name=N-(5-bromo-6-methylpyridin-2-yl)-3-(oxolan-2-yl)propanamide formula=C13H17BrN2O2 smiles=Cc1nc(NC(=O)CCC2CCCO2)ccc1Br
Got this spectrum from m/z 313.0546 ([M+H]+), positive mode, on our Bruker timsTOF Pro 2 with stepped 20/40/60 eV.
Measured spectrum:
        Product m/z  relative abundance          assignment
             79.056                  55               C6H7+
             81.035                  26              C5H5O+
             81.072                 129               C6H9+
             85.030                 215             C4H5O2+
             91.043                  21              C6H5N+
            108.069                  39             C6H8N2+
            109.066                  82              C7H9O+
            127.076                1000            C7H11O2+
            142.950                 112
            169.961                 203            C6H5BrN+
            186.987                 617           C6H8BrN2+
            212.966                  31          C7H6BrN2O+
            313.055                 391       C13H18BrN2O2+
CCS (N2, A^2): 160.7
